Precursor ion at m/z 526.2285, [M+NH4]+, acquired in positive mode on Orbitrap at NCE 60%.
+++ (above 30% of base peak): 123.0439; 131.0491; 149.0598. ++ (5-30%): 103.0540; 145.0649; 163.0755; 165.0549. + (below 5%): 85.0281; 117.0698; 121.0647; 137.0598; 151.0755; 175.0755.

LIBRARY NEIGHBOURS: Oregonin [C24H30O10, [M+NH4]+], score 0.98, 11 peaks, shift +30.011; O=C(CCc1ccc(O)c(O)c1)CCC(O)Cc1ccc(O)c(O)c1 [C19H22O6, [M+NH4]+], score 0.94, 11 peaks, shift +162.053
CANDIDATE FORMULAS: C25H32O11 (+0.4 ppm), C20H35F3O9S (-1.4 ppm), C16H26F2N10O7 (-1.4 ppm); 185 CHNOPSFCl formulas within 5 ppm
FORMULA: C25H32O11
CLASS: Diarylheptanoids / Linear diarylheptanoids
NP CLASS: Shikimates and Phenylpropanoids > Diarylheptanoids
NAME: Hirsutanonol5-O-glucoside
SMILES: O=C(CCc1ccc(O)c(O)c1)CC(CCc1ccc(O)c(O)c1)OC1OC(CO)C(O)C(O)C1O
REPORTED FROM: Alnus serrulatoides, Alnus japonica and others
